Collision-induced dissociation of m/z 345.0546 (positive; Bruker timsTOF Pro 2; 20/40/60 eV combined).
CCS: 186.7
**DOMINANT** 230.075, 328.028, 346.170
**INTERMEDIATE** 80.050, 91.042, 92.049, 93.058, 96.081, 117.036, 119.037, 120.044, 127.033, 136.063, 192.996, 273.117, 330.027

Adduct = [M+H]+
Candidate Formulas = C16H12N2O5S (+1.8 ppm), C11H13ClF4N4S (-3.6 ppm), C14H9FN6O2S (-5.4 ppm), C8H15Cl2FN8S (-8.2 ppm); 127 CHNOPSFCl formulas within 10 ppm
Formula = C16H12N2O5S
Precursor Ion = C16H13N2O5S+
Groups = amide, aniline nitrogen, sulfonamide, benzene ring
Smiles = NC(=O)c1cccc(NS(=O)(=O)c2ccc3oc(=O)ccc3c2)c1
